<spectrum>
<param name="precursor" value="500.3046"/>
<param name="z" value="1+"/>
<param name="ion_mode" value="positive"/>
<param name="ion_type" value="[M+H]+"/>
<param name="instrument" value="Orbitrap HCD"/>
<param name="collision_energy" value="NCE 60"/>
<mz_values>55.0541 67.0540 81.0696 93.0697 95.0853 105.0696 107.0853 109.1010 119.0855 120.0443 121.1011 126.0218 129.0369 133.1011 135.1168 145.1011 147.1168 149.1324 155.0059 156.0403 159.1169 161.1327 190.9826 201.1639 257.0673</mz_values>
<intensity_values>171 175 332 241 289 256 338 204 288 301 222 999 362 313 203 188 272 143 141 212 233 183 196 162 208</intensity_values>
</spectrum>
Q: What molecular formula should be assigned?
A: C26H45NO6S
Q: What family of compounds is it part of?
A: Steroids and steroid derivatives / Bile acids, alcohols and derivatives
Q: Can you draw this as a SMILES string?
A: CC(CCC(=O)NCCS(=O)(=O)O)C1CCC2C3C(O)CC4CC(O)CCC4(C)C3CCC12C
